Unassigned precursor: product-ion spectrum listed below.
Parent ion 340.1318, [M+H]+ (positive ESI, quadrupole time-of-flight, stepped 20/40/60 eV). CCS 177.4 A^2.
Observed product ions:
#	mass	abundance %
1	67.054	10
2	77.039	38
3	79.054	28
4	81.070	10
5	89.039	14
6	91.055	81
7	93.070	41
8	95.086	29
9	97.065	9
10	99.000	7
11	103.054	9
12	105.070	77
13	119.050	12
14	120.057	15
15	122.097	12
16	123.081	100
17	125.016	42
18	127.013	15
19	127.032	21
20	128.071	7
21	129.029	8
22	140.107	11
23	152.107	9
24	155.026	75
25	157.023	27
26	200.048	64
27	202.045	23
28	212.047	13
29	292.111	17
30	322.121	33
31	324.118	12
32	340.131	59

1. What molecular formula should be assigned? C17H22ClNO4
2. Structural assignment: Cc1ccc(Cl)c(OCC(=O)NC2CC(O)C23CCOCC3)c1
